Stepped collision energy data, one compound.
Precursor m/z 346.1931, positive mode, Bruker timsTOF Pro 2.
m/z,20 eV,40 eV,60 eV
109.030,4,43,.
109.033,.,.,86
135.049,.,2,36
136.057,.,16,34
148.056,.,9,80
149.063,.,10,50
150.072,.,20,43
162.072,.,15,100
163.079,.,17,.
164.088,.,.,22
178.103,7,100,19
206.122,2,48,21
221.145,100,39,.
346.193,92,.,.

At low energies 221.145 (C13H18FN2+) dominates the spectrum; 162.072 (C10H9FN+) does so at high energies.
Question: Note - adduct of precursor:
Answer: [M+H]+
Question: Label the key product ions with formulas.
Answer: 221.145 C13H18FN2+; 206.122 C12H15FN2+; 178.103 C11H13FN+; 164.088 C10H11FN+; 163.079 C10H10FN+; 162.072 C10H9FN+; 150.072 C9H9FN+; 149.063 C9H8FN+
Question: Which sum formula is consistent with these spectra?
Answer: C19H24FN3O2
Question: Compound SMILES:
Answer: Cc1ccoc1C(=O)NC(C)c1cc(F)ccc1N1CCN(C)CC1
Question: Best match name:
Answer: N-{1-[5-fluoro-2-(4-methylpiperazin-1-yl)phenyl]ethyl}-3-methylfuran-2-carboxamide
